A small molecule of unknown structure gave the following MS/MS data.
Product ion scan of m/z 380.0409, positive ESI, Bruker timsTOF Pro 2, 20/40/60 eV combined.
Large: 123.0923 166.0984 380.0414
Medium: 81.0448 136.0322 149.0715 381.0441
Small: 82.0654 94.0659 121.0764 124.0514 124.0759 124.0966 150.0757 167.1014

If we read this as [M+H]+, the neutral should be 380.0409 - 1.0073 = 379.0336 Da.
The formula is C16H15BrFN3O2 (+1.2 ppm, RDBE 10).
Major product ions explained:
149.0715 C8H9N2O+, loss of C8H7BrFNO
81.0448 C4H5N2+, loss of C12H11BrFNO2
Structural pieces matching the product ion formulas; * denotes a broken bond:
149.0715 *C(=O)c1cnn2c1CCCC2
Annotation: O=C(NC1COc2cc(F)c(Br)cc21)c1cnn2c1CCCC2, C16H15BrFN3O2
